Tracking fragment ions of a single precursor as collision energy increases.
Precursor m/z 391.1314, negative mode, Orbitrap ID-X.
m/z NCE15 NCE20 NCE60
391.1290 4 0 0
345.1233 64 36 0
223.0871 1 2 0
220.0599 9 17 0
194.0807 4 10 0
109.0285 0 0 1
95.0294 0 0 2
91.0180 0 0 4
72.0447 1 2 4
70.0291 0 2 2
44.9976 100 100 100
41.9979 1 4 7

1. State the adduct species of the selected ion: [M+HCOO]-
2. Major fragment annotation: 44.9976 CHO2-
3. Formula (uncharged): C18H19FN2O4
4. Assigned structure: CC(O)(CNC(=O)NCc1ccc(F)cc1)c1ccc2c(c1)OCO2
